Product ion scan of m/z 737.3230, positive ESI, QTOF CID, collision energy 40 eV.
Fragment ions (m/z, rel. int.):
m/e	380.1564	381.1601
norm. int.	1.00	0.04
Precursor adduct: [2M+Na]+. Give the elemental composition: C17H22F3N3O2.
